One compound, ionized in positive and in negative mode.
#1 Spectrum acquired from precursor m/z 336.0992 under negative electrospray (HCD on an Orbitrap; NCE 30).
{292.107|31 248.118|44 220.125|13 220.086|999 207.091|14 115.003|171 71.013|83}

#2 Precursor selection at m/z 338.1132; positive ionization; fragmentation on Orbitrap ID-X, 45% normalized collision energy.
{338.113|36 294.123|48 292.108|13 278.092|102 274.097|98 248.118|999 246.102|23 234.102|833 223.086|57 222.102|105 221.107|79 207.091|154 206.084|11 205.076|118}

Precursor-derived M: 337.1065 from 336.0992 as [M-H]-, 337.1059 from 338.1132 as [M+H]+.
FORMULA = C18H15N3O4
SMILES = O=C(O)CC(Nc1nc(-c2ccccc2)nc2ccccc12)C(=O)O
